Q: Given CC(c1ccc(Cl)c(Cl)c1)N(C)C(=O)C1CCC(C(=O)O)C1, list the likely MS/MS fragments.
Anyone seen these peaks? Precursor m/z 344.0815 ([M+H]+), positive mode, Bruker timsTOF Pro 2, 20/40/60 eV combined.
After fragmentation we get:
69.070 24 [C5H9+], 75.024 31 [C6H3+], 101.039 173 [C8H5+], 102.047 290 [C8H6+], 126.092 311 [C7H12NO+]
137.016 410 [C8H6Cl+], 154.087 999 [C8H12NO2+], 172.097 48 [C8H14NO3+], 172.992 908 [C8H7Cl2+], 326.071 283 [C16H18Cl2NO2+]
344.082 187 [C16H20Cl2NO3+]
